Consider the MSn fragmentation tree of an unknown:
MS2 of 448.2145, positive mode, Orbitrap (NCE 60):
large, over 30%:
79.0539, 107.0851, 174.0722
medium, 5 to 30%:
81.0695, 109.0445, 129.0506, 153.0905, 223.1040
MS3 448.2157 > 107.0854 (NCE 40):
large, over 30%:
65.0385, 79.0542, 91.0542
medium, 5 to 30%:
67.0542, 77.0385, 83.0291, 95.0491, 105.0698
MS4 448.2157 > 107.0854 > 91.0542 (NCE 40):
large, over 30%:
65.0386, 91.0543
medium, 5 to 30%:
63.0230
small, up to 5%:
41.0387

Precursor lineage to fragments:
C22H28F2N5O3+ -(C14H17F2N5O3)-> C8H11+ -(CH4)-> C7H7+
Q: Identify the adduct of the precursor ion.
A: [M+H]+
Q: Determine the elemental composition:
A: C22H27F2N5O3
Q: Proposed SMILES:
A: CC(F)(F)c1ccc(Cn2cc(CCNC(=O)C34CCC(C(=O)O)(CC3)CC4)nn2)nc1
